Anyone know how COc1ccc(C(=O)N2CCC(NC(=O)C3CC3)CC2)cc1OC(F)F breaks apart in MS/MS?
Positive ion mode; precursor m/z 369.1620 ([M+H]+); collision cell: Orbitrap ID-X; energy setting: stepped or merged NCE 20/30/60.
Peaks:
strong (>30%): 201.0362 [C9H7F2O3+]
medium (5-30%): 369.1615 [C18H23F2N2O4+] 151.0396 110.0167 95.0495 [C6H7O+] 84.0807 [C5H10N+]
weak (<5%): 301.1362 [C14H19F2N2O3+] 191.0526 151.1229 [C9H15N2+] 123.0357 113.0402 97.0451
